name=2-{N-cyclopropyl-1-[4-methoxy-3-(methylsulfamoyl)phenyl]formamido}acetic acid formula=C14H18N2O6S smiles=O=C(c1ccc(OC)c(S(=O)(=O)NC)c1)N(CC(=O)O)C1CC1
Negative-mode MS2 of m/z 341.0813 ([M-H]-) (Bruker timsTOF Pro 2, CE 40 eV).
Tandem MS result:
intense [>30%] | 174.093 [C11H12NO-]	93.997 [CH4NO2S-]	238.054 [C11H12NO3S-]	281.061 [C12H13N2O4S-]	201.103	172.077 [C11H10NO-]
moderate [5-30%] | 185.016	148.076
CCS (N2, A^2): 172.3
